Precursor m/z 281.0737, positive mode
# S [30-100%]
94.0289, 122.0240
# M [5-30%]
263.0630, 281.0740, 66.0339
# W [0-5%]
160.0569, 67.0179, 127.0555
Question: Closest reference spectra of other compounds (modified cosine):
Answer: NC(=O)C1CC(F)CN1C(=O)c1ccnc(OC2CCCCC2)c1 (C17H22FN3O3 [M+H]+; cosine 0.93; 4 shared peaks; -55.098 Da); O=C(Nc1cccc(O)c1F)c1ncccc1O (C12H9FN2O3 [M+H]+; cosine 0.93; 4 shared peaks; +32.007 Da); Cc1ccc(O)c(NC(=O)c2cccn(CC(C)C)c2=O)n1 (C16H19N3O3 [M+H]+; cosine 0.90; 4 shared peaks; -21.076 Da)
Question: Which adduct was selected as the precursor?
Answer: [M+H]+
Question: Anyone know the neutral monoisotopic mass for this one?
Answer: 280.0659
Question: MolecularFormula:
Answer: C13H10F2N2O3
Question: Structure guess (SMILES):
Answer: COc1cc(F)c(NC(=O)c2ncccc2O)cc1F
Question: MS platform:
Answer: Bruker timsTOF Pro 2
Question: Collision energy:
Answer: 20/40/60 eV combined
Question: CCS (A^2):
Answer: 160.2
